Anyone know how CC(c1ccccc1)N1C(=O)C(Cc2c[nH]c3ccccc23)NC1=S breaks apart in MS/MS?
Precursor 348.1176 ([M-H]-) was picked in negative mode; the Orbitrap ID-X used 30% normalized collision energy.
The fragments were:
{"mz_array": [218.0509,57.9751,219.0588,348.1167,112.9811,167.0606,201.0482], "intensity_array": [100,52,43,19,3,3,2], "ann": ["C11H10N2OS-","CNS-","C11H11N2OS-","C20H18N3OS-","C3HN2OS-","C11H7N2-","C11H9N2S-"]}
